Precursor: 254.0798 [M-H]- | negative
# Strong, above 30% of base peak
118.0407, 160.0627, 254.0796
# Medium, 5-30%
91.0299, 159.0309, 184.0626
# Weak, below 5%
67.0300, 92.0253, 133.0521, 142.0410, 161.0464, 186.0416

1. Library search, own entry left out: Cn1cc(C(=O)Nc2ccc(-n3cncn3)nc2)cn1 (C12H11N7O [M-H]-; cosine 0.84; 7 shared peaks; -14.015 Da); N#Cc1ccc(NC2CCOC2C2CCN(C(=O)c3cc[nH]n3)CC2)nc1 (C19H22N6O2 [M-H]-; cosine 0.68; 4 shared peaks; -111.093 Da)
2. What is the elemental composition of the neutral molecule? C11H9N7O
3. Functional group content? amide, pyridine, pyrazole
4. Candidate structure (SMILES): O=C(Nc1ccc(-n2cncn2)cn1)c1cc[nH]n1
5. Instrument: Bruker timsTOF Pro 2
6. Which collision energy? stepped 20/40/60 eV
7. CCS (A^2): 156.9
